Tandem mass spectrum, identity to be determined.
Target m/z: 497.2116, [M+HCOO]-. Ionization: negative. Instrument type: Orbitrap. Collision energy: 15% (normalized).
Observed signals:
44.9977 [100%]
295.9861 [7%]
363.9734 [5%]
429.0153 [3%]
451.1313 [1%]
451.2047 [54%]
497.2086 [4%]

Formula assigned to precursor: C25H27F2N6O3-. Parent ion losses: CH2O2 (formic acid from the adduct) to 451.2047. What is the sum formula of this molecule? C24H26F2N6O. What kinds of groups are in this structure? amide, benzene ring, pyridine, piperazine, aryl fluoride. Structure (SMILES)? CC(NC(=O)CCc1ccc(F)c(F)c1)c1cncc(N2CCN(c3ccccn3)CC2)n1.
